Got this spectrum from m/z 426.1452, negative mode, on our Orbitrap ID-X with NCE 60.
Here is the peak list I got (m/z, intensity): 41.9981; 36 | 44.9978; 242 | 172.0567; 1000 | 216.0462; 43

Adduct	[M+HCOO]-
Neutral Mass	381.1464
Formula	C19H19F4N3O
Diagnostic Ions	41.9981 = cyanate
Groups	amide, tertiary amine, benzene ring, pyridine, piperidine, trifluoromethyl, aryl fluoride
Smiles	O=C(NC1CCN(CC(F)(F)F)CC1)c1ccc(-c2cccc(F)c2)nc1
